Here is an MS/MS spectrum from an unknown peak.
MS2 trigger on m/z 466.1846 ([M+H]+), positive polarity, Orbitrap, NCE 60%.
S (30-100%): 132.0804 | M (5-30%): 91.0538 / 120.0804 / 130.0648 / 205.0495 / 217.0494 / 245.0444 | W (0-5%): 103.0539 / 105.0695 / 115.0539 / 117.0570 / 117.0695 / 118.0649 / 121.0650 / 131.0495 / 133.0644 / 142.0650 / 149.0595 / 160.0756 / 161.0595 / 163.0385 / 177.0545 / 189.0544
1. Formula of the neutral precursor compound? C26H27NO7
2. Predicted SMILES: c1ccccc1CC(NC(=O)COc1cc2c(c3oc(=O)cc(C)c13)CCC(C)(C)O2)C(=O)O
